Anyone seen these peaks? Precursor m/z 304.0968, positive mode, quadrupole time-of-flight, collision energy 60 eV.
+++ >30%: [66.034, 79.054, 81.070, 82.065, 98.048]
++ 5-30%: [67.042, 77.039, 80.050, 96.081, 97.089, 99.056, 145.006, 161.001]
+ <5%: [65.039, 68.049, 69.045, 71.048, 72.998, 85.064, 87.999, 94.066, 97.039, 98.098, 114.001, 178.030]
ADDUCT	[M+H]+
FORMULA	C11H17N3O5S
SMILES	Cc1onc(N)c1S(=O)(=O)N1C(C(=O)O)CCC1(C)C
